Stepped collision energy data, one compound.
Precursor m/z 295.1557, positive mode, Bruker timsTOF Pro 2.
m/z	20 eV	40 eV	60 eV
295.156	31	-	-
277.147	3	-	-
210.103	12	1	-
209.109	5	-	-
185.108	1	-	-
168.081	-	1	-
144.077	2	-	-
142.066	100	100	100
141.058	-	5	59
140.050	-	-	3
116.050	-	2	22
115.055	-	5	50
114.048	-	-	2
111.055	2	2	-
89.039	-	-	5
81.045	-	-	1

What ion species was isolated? [M+H]+. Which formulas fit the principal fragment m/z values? 142.066 C10H8N+, 141.058 C10H7N+. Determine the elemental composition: C17H18N4O. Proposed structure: OC1CC(NCc2ccc3ncccc3c2)C1n1cccn1. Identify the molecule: (1R,2R,3S)-2-(1H-pyrazol-1-yl)-3-{[(quinolin-6-yl)methyl]amino}cyclobutan-1-ol.
